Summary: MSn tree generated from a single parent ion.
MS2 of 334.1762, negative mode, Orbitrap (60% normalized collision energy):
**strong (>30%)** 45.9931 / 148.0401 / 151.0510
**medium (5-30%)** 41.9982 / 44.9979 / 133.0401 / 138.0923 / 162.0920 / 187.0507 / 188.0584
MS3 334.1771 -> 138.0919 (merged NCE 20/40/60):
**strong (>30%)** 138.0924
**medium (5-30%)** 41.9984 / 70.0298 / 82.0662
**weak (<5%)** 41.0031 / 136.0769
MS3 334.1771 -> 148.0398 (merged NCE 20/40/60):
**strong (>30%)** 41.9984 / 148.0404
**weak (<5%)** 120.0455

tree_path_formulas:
C17H24N3O4- -(C9H12N2O3)-> C8H12NO-
C17H24N3O4- -(C9H18N2O2)-> C8H6NO2-
1. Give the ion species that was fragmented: [M-H]-
2. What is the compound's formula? C17H25N3O4
3. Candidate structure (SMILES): C1CCC(C(C)O)CN1C(C)C(=O)Nc1cccc([N+](=O)[O-])c1C
